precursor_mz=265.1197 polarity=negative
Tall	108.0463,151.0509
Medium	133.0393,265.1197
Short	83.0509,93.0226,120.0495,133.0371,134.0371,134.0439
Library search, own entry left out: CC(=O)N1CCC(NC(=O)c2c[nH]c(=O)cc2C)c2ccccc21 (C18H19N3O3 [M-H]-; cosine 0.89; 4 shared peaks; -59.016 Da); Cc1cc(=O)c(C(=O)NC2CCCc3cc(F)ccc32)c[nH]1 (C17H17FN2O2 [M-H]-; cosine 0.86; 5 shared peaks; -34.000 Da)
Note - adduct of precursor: [M-H]-
Q: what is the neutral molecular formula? C13H18N2O4
Connectivity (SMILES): C1CC(CCO)(NC(=O)c2ncc(C)cc2O)CO1
State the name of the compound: 3-hydroxy-N-[3-(2-hydroxyethyl)oxolan-3-yl]-5-methylpyridine-2-carboxamide
Instrument: Bruker timsTOF Pro 2
Energy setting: 40 eV
CCS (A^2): 162.6
